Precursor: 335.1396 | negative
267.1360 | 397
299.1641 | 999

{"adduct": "[M+Cl]-", "formula": "C15H20N6O", "neutral_losses": "ClH (hydrogen chloride) to 299.1641", "smiles": "C1CN(C(C)=O)CCC1Nc1ccc2nnc(C3CC3)n2n1", "instrument": "Orbitrap ID-X", "collision_energy": "20% (normalized)"}
